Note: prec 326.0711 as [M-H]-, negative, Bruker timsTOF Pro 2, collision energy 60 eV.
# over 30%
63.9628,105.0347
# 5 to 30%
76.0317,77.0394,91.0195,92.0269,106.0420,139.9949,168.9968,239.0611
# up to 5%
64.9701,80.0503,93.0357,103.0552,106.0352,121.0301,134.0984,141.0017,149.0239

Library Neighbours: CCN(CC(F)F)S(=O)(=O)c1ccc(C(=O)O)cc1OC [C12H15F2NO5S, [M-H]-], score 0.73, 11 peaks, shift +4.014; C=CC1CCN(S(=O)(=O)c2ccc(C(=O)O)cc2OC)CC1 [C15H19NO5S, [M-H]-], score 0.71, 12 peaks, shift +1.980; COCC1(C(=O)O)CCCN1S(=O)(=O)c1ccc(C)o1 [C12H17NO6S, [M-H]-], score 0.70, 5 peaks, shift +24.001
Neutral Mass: 327.0777
Formula: C14H17NO6S
Fragments: 106.0420 C7H6O-; 105.0347 C7H5O-; 92.0269 C6H4O-; 91.0195 C6H3O-; 63.9628 O2S-
Smiles: COc1cc(C(=O)O)ccc1S(=O)(=O)N(C1CC1)C1COC1
